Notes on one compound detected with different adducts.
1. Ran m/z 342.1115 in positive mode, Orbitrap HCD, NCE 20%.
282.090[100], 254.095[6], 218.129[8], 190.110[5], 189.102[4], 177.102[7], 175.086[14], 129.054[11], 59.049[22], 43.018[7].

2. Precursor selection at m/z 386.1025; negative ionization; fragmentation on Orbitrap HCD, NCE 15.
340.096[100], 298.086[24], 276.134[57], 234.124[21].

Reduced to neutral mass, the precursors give 341.1042 from 342.1115 as [M+H]+, 341.1043 from 386.1025 as [M+HCOO]-.
1. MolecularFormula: C14H19N3O5S
2. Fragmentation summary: from the [M+HCOO]- precursor, 340.096 C14H18N3O5S-; 298.086 C12H16N3O4S-; 276.134 C14H18N3O3-; 234.124 C12H16N3O2-
3. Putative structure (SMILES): O(C(C)=O)C(C)(C)C(=O)Nc1ccc2c(c1)N(C)S(=O)(=O)N2C
